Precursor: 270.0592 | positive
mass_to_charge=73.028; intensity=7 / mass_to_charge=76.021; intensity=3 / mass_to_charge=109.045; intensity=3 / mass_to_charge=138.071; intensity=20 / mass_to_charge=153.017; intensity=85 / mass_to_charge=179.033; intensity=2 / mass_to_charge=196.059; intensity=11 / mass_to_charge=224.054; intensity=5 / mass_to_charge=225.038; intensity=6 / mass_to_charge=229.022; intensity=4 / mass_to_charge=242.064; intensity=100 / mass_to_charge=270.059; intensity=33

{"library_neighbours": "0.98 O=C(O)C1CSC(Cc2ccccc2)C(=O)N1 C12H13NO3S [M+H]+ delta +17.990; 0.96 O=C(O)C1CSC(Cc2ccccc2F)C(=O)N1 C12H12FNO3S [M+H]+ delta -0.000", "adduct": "[M+H]+", "neutral_mass": "269.0522", "formula": "C12H12FNO3S", "fragments": "242.064 C11H13FNO2S+, 225.038 C11H10FO2S+, 224.054 C11H11FNOS+, 196.059 C10H11FNS+, 153.017 C8H6FS+, 138.071 C8H9FN+, 73.028 C3H5O2+", "neutral_losses": "CO (carbon monoxide) to 242.064, CH3NO (formamide (or NH3 + CO)) to 225.038, CH2O2 (formic acid (or H2O + CO)) to 224.054", "diagnostic_ions": "109.045 = fluorobenzyl", "smiles": "O=C(O)C1CSC(Cc2ccc(F)cc2)C(=O)N1", "name": "6-(4-fluorobenzyl)-5-oxothiomorpholine-3-carboxylic acid", "instrument": "Orbitrap ID-X", "collision_energy": "NCE 20"}
